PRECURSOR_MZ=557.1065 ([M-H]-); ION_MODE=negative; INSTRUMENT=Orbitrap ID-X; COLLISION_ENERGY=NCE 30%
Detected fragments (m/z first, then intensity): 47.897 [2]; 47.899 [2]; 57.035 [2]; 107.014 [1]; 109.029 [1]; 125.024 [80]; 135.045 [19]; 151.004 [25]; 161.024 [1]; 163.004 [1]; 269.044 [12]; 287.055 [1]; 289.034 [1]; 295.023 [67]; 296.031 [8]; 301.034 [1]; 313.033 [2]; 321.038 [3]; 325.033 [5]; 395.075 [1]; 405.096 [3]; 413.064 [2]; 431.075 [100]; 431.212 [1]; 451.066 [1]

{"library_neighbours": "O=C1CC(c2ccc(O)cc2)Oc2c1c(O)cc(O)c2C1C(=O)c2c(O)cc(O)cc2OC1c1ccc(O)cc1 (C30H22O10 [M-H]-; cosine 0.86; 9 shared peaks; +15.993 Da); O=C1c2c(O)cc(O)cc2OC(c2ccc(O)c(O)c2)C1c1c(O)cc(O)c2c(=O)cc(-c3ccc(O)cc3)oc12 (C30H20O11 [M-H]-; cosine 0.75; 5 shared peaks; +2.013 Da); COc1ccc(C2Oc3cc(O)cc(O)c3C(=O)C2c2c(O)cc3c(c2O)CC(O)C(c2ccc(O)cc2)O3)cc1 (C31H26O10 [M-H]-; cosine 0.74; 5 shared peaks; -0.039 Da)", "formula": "C30H22O11", "class": "Phenylpropanoids and polyketides > Flavonoids > Biflavonoids and polyflavonoids", "smiles": "O=C1CC(c2ccc(O)cc2)Oc2c1c(O)cc(O)c2C1C(=O)c2c(O)cc(O)cc2OC1c1ccc(O)c(O)c1"}
